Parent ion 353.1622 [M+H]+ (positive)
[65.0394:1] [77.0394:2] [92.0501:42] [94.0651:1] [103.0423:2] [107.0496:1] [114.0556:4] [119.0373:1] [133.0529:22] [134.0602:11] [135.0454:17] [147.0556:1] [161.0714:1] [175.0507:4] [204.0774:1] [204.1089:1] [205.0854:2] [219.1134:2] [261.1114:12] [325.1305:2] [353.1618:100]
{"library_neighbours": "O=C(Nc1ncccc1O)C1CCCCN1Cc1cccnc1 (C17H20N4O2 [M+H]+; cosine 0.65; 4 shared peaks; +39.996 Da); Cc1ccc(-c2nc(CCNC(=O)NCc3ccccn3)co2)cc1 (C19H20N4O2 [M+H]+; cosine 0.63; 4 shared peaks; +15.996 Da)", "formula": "C19H20N4O3", "fragments": "175.0507 C9H7N2O2+; 134.0602 C8H8NO+; 92.0501 C6H6N+", "diagnostic_ions": "77.0394 = phenyl", "rdbe": "12", "name": "3-[({1-[5-(4-methoxyphenyl)-1,3,4-oxadiazol-2-yl]pyrrolidin-3-yl}oxy)methyl]pyridine", "smiles": "COc1ccc(-c2nnc(N3CCC(OCc4cccnc4)C3)o2)cc1", "instrument": "Bruker timsTOF Pro 2", "collision_energy": "stepped 20/40/60 eV"}
